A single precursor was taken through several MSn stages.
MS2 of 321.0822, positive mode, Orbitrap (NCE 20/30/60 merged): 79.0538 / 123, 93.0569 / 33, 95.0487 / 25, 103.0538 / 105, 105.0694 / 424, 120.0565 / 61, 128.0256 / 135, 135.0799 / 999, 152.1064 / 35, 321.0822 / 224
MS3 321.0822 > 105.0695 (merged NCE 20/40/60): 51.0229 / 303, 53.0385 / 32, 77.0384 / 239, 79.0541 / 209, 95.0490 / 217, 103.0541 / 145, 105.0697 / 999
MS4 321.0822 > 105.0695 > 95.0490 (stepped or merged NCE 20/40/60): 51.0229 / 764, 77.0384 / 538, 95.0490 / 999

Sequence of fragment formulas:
C16H18ClN2OS+ -(C8H9ClN2OS)-> C8H9+
ADDUCT	[M+H]+
FORMULA	C16H17ClN2OS
SMILES	COc1ccc(CCNC(=S)Nc2cccc(Cl)c2)cc1
